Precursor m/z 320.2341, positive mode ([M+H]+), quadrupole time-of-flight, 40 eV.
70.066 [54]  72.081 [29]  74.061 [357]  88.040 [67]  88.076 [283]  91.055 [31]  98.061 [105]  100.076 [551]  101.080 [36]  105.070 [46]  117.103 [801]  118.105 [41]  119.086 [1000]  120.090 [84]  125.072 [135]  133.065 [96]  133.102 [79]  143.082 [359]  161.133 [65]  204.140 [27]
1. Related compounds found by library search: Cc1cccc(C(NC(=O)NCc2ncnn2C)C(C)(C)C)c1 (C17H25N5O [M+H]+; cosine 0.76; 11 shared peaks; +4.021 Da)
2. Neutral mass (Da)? 319.2260
3. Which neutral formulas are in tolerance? C18H29N3O2 (+2.7 ppm), C13H30ClN7 (+5.3 ppm), C13H27F2N7 (-8.7 ppm); 10 CHNOPSFCl formulas within 10 ppm
4. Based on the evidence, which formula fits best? C18H29N3O2
5. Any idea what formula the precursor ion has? C18H30N3O2+
6. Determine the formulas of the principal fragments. 143.082 C6H11N2O2+; 117.103 C5H13N2O+; 100.076 C5H10NO+; 88.076 C4H10NO+; 74.061 C3H8NO+
7. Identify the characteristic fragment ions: 100.076 = methylene-morpholinium
8. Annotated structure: Cc1ccc(C(C)(C)CNC(=O)N2CCOC(CN)C2)c(C)c1
